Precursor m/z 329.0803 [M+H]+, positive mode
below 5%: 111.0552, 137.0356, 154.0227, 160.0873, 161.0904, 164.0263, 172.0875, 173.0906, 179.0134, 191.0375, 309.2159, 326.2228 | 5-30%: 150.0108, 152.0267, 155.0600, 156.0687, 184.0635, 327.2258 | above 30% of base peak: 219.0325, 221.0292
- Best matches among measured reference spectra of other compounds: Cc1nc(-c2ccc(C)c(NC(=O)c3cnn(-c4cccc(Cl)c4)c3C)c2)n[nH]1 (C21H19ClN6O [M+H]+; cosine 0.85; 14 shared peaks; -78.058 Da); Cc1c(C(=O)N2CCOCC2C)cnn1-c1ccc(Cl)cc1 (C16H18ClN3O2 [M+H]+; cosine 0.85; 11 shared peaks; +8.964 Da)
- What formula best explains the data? C16H13ClN4O2
- Annotate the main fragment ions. 219.0325 C11H8ClN2O+; 191.0375 C10H8ClN2+; 172.0875 C10H10N3+; 156.0687 C10H8N2+; 155.0600 C10H7N2+
- Functional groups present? amide, benzene ring, pyridine, pyrazole, aryl chloride
- What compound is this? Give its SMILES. Cc1c(C(=O)Nc2cccnc2O)cnn1-c1ccccc1Cl
- Compound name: 1-(2-chlorophenyl)-N-(2-hydroxypyridin-3-yl)-5-methyl-1H-pyrazole-4-carboxamide
- Instrument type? Bruker timsTOF Pro 2
- Which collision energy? 40 eV
- Collision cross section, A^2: 177.4
